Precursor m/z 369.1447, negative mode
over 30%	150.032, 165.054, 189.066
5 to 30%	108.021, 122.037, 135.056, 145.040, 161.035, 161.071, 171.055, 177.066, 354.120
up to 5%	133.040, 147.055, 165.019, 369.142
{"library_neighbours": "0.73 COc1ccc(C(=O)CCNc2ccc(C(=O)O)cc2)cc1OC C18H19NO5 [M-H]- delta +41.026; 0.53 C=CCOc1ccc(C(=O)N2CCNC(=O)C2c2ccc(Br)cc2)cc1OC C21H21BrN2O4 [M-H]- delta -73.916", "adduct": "[M-H]-", "formula": "C20H22N2O5", "smiles": "COc1ccc(C(=O)CCNc2ccc3c(c2)OC(C)C(=O)N3)cc1OC", "instrument": "Orbitrap ID-X, MSn scans merged into one pseudo-MS2", "collision_energy": "NCE 20/30/40/60 merged"}
